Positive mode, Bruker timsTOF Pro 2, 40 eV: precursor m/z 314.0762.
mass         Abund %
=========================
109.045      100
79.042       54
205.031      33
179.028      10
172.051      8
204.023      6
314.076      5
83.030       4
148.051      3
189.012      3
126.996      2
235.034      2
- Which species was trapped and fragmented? [M+H]+
- Molecular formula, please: C16H12FN3OS
- Inferred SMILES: O=C(N=c1sccn1Cc1ccccc1F)c1cccnc1
- Give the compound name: N-{3-[(2-fluorophenyl)methyl]-2,3-dihydro-1,3-thiazol-2-ylidene}pyridine-3-carboxamide
